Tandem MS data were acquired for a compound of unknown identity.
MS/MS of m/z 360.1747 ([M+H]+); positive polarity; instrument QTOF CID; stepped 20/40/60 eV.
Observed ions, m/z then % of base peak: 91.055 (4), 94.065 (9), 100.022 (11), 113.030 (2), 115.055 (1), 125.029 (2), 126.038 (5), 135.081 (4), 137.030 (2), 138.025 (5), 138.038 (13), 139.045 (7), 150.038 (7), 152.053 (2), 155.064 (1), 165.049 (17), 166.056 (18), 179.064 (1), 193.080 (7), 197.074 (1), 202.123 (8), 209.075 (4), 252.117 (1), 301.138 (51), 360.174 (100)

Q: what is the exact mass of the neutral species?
359.1667
Top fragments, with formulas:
301.138 C17H21N2OS+, 202.123 C13H16NO+, 166.056 C8H10N2S+, 165.049 C8H9N2S+, 150.038 C8H8NS+, 138.038 C7H8NS+, 100.022 C4H6NS+, 94.065 C6H8N+
Assign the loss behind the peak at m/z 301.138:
C2H5NO
Elemental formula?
C19H25N3O2S
From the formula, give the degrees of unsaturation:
9
Contained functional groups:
amide, tertiary amine, benzene ring, pyrrolidine, thiazole
Known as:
N-[3-(4-methyl-1,3-thiazol-2-yl)-1-[2-(3-methylphenoxy)ethyl]pyrrolidin-3-yl]acetamide
Any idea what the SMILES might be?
CC(=O)NC1(c2nc(C)cs2)CCN(CCOc2cccc(C)c2)C1
